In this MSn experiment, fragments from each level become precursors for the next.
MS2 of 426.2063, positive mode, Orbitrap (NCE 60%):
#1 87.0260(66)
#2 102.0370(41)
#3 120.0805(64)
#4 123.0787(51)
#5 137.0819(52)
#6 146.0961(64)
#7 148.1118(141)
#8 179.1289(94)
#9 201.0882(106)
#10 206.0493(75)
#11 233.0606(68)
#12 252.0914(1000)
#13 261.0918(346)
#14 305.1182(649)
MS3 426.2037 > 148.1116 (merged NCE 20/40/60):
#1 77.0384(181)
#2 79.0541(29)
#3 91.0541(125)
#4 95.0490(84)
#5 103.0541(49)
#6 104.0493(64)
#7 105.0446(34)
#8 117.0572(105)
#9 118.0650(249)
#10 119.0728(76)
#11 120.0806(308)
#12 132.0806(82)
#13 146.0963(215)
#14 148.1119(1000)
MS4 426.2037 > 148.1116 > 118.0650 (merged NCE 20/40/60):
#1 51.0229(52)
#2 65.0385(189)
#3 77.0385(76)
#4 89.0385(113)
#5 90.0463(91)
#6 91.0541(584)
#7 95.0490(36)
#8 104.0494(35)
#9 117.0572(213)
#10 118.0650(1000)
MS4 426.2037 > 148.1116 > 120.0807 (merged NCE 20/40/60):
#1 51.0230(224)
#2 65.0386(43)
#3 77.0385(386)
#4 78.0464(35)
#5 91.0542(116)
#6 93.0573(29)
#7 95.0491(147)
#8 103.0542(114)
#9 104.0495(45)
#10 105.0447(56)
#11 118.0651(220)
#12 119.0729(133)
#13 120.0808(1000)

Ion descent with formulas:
C21H28N7OS+ -(C11H14N6OS)-> C10H14N+ -(C2H6)-> C8H8N+
C21H28N7OS+ -(C11H14N6OS)-> C10H14N+ -(C2H4)-> C8H10N+
{"adduct": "[M+H]+", "formula": "C21H27N7OS", "name": "N-{2-[ETHYL(PHENYL)AMINO]ETHYL}-1-METHYL-4-(THIOMORPHOLIN-4-YL)-1H-PYRAZOLO[3,4-D]PYRIMIDINE-6-CARBOXAMIDE", "smiles": "CCN(CCNC(=O)c1nc(N2CCSCC2)c2cnn(C)c2n1)c1ccccc1"}
